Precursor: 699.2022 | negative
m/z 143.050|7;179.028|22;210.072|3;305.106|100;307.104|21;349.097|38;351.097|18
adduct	[2M-H]-
formula	C17H19ClN2O4
smiles	Cc1noc(C)c1N(C)C(=O)CC(C)(C(=O)O)c1ccc(Cl)cc1
instrument	Bruker timsTOF Pro 2
collision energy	stepped 20/40/60 eV
ccs	264.7
